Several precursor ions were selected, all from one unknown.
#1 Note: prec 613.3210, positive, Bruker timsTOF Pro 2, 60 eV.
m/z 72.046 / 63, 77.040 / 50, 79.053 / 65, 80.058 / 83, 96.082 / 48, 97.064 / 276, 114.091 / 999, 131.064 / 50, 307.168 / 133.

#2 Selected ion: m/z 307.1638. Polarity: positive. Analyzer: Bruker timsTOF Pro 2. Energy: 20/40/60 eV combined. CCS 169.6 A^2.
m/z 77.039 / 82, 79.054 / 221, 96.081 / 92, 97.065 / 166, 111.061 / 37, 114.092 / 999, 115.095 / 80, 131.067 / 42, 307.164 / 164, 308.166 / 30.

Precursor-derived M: 306.1569 from 613.3210 as [2M+H]+; 306.1565 from 307.1638 as [M+H]+.
Question: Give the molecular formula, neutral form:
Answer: C14H21F3N2O2
Question: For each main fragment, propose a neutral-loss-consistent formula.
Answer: from the [M+H]+ precursor, 114.092 C6H12NO+, 97.065 C6H9O+, 96.081 C6H10N+, 79.054 C6H7+, 77.039 C6H5+
Question: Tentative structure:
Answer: O=C(NC1CCCC(C(F)(F)F)C1)NC1CC2CCC1O2
